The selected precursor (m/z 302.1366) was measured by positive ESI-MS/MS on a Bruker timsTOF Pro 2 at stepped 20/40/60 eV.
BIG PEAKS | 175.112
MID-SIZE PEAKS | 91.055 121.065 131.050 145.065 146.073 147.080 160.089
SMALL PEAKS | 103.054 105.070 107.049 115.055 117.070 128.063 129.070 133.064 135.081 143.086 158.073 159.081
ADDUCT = [M+H]+
FORMULA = C15H18F3NO2
NAME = 3,3,3-trifluoro-N-[(6-methoxy-1,2,3,4-tetrahydronaphthalen-1-yl)methyl]propanamide
SMILES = COc1ccc2c(c1)CCCC2CNC(=O)CC(F)(F)F
